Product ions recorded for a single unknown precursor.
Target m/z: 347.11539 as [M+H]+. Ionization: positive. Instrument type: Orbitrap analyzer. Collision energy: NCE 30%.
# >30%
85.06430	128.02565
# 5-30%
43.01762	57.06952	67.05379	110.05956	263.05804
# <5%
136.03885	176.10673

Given [M+H]+, one obtains M = 347.11539 - 1.0073 = 346.1081 Da.
Taking C18H19ClN2O3 from the 43 candidates at 5 ppm (-0.9 ppm error, RDBE 10).
Interpreting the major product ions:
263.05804 C13H12ClN2O2+, loss of C5H8O
128.02565 C6H7ClN+, loss of C12H13NO3
110.05956 C6H8NO+, loss of C12H12ClNO2
85.06430 C5H9O+, loss of C13H11ClN2O2
67.05379 C5H7+, loss of C13H13ClN2O3
57.06952 C4H9+, loss of C14H11ClN2O3; butyl cation
43.01762 C2H3O+, loss of C16H17ClN2O2
Parts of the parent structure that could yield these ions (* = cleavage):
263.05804 *Oc1cccc(NC(=O)Nc2ccc(Cl)cc2)c1
128.02565 *Nc1ccc(Cl)cc1
110.05956 *Nc1cccc(O*)c1
85.06430 *CC1CCCO1
Correct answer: O=C(Nc1ccc(Cl)cc1)Nc1cccc(OCC2CCCO2)c1 with formula C18H19ClN2O3
